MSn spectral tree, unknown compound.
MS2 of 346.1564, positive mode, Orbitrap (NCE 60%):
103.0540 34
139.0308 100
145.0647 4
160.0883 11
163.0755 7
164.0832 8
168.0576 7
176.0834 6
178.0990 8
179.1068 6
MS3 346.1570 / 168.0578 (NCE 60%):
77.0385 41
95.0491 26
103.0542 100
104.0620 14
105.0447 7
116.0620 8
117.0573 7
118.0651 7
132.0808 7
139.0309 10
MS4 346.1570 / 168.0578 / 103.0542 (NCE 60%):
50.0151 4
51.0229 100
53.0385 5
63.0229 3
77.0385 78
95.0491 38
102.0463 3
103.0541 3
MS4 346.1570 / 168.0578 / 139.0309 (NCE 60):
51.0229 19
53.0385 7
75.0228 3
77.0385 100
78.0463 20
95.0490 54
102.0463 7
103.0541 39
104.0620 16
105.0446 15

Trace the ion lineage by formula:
C20H25ClNO2+, minus C11H14O2 gives C9H11ClN+, minus CH4ClN gives C8H7+
C20H25ClNO2+, minus C11H14O2 gives C9H11ClN+, minus CH3N gives C8H8Cl+
Question: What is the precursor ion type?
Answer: [M+H]+
Question: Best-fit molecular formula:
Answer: C20H24ClNO2
Question: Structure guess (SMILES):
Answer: COc1cc2c(cc1OC)C(C)N(CCc1ccc(Cl)cc1)CC2
